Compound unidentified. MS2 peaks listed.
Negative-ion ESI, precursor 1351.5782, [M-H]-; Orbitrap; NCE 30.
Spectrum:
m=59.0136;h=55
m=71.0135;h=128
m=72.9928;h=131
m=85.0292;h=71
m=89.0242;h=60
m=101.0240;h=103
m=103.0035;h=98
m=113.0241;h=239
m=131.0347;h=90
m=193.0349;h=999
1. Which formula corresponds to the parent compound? C62H96O32
2. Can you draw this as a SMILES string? CC(=O)OC1C(C)OC(OC(=O)C23CCC4(C)C(=CCC5C6(C)CC(O)C(OC7OC(C(=O)O)C(O)C(O)C7O)C(C)(C(=O)O)C6CCC54C)C2CC(C)(C)CC3O)C(OC2OC(C)C(O)C(OC3OC(CO)C(O)C(O)C3O)C2O)C1OC1OC(CO)C(O)C(O)C1O
